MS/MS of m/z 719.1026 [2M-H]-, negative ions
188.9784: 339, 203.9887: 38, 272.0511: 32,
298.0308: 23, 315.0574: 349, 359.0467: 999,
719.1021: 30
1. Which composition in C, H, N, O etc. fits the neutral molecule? C14H17ClN2O5S
2. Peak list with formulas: 315.0574 C13H16ClN2O3S-; 203.9887 C7H7ClNO2S-; 188.9784 C7H6ClO2S-
3. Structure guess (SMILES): Cc1c(C(=O)O)cc(Cl)cc1S(=O)(=O)N1CCC(C(N)=O)CC1
4. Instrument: Bruker timsTOF Pro 2
5. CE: 20/40/60 eV combined
6. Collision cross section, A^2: 246.1
